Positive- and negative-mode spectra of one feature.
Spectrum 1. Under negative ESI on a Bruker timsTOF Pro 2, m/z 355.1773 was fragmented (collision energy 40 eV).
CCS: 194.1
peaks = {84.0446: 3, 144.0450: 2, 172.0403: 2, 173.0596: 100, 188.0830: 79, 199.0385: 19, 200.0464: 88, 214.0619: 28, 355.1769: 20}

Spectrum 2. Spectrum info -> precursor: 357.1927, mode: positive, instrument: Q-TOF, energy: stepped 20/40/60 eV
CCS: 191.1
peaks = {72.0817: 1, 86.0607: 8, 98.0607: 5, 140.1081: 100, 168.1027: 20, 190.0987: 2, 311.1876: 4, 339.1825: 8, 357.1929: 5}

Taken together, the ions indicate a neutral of 356.1846 from 355.1773 as [M-H]-; 356.1854 from 357.1927 as [M+H]+.
Which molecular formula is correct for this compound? C19H24N4O3. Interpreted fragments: from the [M-H]- precursor, 214.0619 C11H8N3O2-; 200.0464 C10H6N3O2-; 188.0830 C10H10N3O-; 84.0446 C4H6NO-. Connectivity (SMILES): COc1ccccc1-c1cc(NC(=O)C(C(C)C)N2CCCC2=O)n[nH]1.
